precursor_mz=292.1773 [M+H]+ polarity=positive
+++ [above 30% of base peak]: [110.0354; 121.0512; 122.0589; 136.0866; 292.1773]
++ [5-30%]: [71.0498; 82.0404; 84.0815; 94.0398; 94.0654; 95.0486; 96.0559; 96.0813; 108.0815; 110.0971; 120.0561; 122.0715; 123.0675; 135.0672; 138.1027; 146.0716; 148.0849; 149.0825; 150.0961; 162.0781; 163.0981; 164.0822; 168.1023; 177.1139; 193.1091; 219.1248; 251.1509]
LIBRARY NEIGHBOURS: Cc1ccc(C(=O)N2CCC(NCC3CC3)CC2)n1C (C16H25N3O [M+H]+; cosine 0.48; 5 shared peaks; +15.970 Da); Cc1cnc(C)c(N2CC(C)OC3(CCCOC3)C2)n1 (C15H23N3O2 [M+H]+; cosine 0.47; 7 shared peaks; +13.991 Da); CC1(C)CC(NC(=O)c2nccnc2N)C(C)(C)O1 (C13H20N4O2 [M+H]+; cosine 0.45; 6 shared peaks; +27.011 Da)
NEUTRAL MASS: 291.1695
CANDIDATE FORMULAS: C14H21N5O2 (+1.7 ppm), C12H26N3O3P (-4.0 ppm), C13H26ClN3O2 (-4.6 ppm), C9H22ClN9 (+4.7 ppm), C11H25N5O2S (-9.9 ppm); 9 CHNOPSFCl formulas within 10 ppm
FORMULA: C14H21N5O2
FRAGMENTS: 219.1248 C11H15N4O+; 122.0589 C7H8NO+; 121.0512 C5H5N4+; 84.0815 C5H10N+; 71.0498 C4H7O+
SMILES: COCC1CN(c2cc3nncn3c(C)n2)CC(C)(C)O1
INSTRUMENT: Bruker timsTOF Pro 2
COLLISION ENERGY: 40 eV
CCS: 172.7
